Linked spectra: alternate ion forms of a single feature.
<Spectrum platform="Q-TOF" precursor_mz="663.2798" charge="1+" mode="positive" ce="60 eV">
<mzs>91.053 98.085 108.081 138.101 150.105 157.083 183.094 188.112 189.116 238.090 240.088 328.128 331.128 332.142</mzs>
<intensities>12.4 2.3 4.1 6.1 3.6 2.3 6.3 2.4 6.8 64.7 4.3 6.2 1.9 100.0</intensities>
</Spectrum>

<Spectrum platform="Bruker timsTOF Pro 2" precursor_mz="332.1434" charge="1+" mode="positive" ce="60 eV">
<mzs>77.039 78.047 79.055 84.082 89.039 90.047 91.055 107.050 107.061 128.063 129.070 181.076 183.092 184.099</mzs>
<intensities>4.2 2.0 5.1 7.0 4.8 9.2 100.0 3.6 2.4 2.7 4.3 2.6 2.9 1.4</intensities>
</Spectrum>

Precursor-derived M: 331.1363 from 663.2798 as [2M+H]+, 331.1361 from 332.1434 as [M+H]+.
1. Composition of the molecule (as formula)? C17H21N3O2S
2. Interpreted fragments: from the [M+H]+ precursor, 91.055 C7H7+, 90.047 C7H6+, 89.039 C7H5+, 84.082 C5H10N+, 79.055 C6H7+
3. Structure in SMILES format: O=S(=O)(c1cccc(CNc2ccccn2)c1)N1CCCCC1
